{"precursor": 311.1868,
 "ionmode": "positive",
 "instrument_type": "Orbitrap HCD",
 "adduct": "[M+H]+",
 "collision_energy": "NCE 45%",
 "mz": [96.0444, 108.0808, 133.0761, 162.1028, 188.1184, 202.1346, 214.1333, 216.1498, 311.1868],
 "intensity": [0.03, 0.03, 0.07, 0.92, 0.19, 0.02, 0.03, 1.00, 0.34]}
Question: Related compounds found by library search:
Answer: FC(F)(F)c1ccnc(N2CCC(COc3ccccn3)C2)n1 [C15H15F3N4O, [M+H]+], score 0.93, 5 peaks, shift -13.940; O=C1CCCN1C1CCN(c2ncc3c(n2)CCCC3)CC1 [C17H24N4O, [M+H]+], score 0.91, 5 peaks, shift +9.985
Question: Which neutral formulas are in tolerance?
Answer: C18H22N4O (+0.5 ppm), C14H27FO6 (+1.2 ppm), C18H30S2 (+2.0 ppm), C16H27N2O2P (-4.8 ppm); 11 CHNOPSFCl formulas within 5 ppm
Question: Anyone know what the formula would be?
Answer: C18H22N4O
Question: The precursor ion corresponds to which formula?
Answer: C18H23N4O+
Question: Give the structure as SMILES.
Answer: Cc1cc(N2CCC(COc3ccccn3)C2)nc(C2CC2)n1
